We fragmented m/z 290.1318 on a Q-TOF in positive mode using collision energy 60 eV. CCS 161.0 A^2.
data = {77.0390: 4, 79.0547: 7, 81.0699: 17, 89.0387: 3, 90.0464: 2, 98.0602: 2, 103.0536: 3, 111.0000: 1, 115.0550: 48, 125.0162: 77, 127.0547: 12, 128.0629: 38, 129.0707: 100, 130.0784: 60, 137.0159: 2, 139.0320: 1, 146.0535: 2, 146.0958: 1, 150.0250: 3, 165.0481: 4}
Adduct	[M+H-NH3]+
Neutral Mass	306.1499
Formula	C17H23ClN2O
Diagnostic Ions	125.0162 = chlorobenzyl, 77.0390 = phenyl
Smiles	c1ccc(Cl)c(C2CCCN2C(=O)C2CCCC(N)C2)c1
